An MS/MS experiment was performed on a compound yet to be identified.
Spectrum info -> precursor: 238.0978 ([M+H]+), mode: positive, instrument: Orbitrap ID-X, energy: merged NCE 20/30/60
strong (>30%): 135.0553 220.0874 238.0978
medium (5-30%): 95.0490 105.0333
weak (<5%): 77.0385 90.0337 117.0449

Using [M+H]+, the arithmetic 238.0978 - 1.0073 gives 237.0905 Da for M.
Considering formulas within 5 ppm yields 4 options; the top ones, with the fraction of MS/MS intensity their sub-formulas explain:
C6H13ClFN7 +0.1 ppm, 2%
C14H11N3O +1.3 ppm, 100%
C11H12FN3O2 -3.5 ppm, 72%
C6H15N5O3S +4.1 ppm, 7%
C14H11N3O was retained as the molecular formula: +1.3 ppm, RDBE 11, best fragment agreement.
Fragment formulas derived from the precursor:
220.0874 C14H10N3+, loss of water (H2O)
117.0449 C7H5N2+, loss of C7H7NO
105.0333 C7H5O+, loss of C7H7N3; benzoyl
90.0337 C6H4N+, loss of C8H8N2O
Final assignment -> OAC1, C14H11N3O, O=C(Nc1cc2cc[nH]c2cn1)c1ccccc1
Class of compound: Organoheterocyclic compounds / Pyrrolopyridines
